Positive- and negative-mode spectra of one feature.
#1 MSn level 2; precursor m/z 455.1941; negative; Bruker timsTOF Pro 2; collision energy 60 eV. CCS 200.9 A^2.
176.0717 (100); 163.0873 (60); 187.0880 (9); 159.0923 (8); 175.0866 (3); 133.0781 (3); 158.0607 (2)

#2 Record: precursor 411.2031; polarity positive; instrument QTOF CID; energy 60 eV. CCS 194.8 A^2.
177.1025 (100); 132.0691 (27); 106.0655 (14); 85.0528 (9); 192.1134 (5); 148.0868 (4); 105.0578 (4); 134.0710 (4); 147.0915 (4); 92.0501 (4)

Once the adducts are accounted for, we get 410.1959 from 455.1941 as [M+HCOO]-, 410.1958 from 411.2031 as [M+H]+.
FORMULA	C22H26N4O4
FRAGMENTS	from the [M+H]+ precursor, 192.1134 C10H14N3O+, 177.1025 C10H13N2O+, 148.0868 C8H10N3+, 132.0691 C8H8N2+, 106.0655 C7H8N+
SMILES	O=C(COc1cccc(N2CCCC2=O)c1)NCc1ccc(N2CCOCC2)nc1
